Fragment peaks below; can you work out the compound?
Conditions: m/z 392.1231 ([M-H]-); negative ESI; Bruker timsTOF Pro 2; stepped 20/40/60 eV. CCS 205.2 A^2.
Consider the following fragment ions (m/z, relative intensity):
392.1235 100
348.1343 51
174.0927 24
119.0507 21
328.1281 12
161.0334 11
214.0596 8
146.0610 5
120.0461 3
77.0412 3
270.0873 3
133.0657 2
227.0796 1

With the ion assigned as [M-H]-, the free molecule has mass 392.1231 + 1.0073 = 393.1304.
Mass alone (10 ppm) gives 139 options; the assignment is C19H18F3N3O3, error +0.9 ppm, RDBE 11.
With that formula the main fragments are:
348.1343 C18H17F3N3O-, loss of carbon dioxide (CO2)
214.0596 C9H7F3N3-, loss of C10H10O3
174.0927 C11H12NO-, loss of C8H5F3N2O2
161.0334 C6H4F3N2-, loss of C13H13NO3
146.0610 C9H8NO-, loss of C10H9F3N2O2
Bond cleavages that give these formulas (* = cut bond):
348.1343 *c1cccc(C(=O)NC2CCN(c3ccc(C(F)(F)F)cn3)CC2)c1
161.0334 *N(*)c1ccc(C(F)(F)F)cn1
Result: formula C19H18F3N3O3, SMILES O=C(O)c1cccc(C(=O)NC2CCN(c3ccc(C(F)(F)F)cn3)CC2)c1
